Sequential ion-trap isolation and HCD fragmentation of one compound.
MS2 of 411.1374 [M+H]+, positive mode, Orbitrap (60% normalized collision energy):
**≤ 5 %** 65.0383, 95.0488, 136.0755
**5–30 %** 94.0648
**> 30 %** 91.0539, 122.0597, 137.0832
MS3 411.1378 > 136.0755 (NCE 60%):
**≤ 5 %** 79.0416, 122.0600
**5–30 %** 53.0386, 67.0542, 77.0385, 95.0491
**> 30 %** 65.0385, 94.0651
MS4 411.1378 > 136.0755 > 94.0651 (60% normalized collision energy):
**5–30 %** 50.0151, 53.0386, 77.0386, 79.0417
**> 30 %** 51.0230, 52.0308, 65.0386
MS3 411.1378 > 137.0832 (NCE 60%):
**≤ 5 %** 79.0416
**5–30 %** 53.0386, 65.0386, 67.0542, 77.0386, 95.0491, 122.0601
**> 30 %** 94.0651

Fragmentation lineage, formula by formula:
C22H23N2O4S+ -(C14H13NO3S)-> C8H10NO+ -(C2H2O)-> C6H8N+
C22H23N2O4S+ -(C14H12NO3S)-> C8H11NO+
FORMULA: C22H22N2O4S
SMILES: COc1ccccc1N(C)S(=O)(=O)c1ccc(C(=O)NCc2ccccc2)cc1
